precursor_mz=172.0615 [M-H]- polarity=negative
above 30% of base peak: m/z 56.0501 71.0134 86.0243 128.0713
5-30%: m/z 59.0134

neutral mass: 173.0688
formula: C7H11NO4
smiles: NC1(C(=O)O)CCC(C(=O)O)C1
name: trans-ACPD
instrument: Orbitrap ID-X
collision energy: NCE 60
